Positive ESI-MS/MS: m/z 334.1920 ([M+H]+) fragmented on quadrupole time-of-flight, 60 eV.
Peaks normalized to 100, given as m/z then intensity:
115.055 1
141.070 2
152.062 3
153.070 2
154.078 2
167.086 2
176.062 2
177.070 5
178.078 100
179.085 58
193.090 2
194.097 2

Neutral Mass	333.1841
Precursor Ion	C21H24N3O+
Fragments	179.085 C14H11+, 178.078 C14H10+, 177.070 C14H9+
Formula	C21H23N3O
Rdbe	12
Groups	amide, benzene ring, imidazole
Smiles	CC(C)C(=O)NCc1ccccc1-c1ccc(Cn2ccnc2)cc1
